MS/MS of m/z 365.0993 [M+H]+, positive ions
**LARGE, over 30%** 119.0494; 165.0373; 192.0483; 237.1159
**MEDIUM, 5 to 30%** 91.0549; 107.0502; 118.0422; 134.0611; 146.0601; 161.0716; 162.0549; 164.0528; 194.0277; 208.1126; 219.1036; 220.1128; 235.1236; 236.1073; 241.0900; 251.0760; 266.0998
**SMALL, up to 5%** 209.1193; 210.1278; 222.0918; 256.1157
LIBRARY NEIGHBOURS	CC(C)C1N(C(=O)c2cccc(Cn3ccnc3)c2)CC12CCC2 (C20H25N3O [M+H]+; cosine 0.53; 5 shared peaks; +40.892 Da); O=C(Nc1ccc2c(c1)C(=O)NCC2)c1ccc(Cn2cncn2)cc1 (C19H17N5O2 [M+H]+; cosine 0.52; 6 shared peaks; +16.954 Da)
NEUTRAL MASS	364.0915
CANDIDATE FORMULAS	C17H20N2O3S2 (+1.3 ppm), C9H21FN4O6S2 (+9.3 ppm), C12H10F2N10O2 (-9.9 ppm); 139 CHNOPSFCl formulas within 10 ppm
FORMULA	C17H20N2O3S2
GROUPS	amide, sulfonamide, thioether, benzene ring
SMILES	CSCc1ccc(C(=O)Nc2cc(S(N)(=O)=O)cc(C)c2C)cc1
INSTRUMENT	Bruker timsTOF Pro 2
COLLISION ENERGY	40 eV
CCS	196.3
